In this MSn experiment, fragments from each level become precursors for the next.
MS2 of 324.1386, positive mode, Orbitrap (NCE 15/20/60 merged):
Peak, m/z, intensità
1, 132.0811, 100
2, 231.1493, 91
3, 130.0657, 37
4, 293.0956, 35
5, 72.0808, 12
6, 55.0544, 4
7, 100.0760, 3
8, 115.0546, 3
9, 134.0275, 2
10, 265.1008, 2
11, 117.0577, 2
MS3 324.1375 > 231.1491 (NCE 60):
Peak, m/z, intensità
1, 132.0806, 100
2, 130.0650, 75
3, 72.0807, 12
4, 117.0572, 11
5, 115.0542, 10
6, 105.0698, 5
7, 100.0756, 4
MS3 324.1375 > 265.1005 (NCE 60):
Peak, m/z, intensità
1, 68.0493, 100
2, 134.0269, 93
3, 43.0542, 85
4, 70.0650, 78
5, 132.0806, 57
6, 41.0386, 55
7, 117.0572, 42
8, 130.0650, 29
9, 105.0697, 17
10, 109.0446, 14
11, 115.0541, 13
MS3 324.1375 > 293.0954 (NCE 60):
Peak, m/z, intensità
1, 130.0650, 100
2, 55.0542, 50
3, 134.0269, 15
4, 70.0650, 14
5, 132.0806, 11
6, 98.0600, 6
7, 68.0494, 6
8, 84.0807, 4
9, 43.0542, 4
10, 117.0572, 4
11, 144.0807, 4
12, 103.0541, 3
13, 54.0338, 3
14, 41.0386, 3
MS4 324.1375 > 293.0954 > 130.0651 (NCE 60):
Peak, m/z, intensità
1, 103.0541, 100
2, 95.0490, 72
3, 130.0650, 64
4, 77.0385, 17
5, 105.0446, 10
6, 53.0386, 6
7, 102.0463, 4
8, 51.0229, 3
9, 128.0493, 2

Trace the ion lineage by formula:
C15H22N3O3S+ -(CH3NO2S)-> C14H19N2O+
C15H22N3O3S+ -(C2H5NO)-> C13H17N2O2S+
C15H22N3O3S+ -(CH5N)-> C14H17N2O3S+ -(C5H9NO3S)-> C9H8N+
- How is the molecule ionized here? [M+H]+
- Provide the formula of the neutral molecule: C15H21N3O3S
- What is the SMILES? CNS(=O)(=O)N1Cc2ccccc2CC1C(=O)N1CCCC1
